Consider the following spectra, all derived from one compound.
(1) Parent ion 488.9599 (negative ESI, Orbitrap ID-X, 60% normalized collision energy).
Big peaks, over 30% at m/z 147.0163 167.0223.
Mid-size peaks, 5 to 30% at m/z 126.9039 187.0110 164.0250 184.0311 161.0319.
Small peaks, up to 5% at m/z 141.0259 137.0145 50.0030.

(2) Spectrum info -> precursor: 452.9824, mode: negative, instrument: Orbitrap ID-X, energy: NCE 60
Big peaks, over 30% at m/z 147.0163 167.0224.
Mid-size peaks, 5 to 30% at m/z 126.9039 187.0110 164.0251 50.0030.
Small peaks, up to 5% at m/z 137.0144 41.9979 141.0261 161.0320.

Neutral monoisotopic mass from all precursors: 453.9905 from 488.9599 as [M+Cl]-; 453.9897 from 452.9824 as [M-H]-.
Q: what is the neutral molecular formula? C14H11F4IN4O
Major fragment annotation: from the [M+Cl]- precursor, 167.0223 C5H3F4N2-, 161.0319 C6H4F3N2-, 147.0163 C5H2F3N2-, 141.0259 C6H3F2N2-, 126.9039 I-
Annotation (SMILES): O=C(Cn1nc(C(F)F)cc1C(F)F)NN=Cc1cccc(I)c1
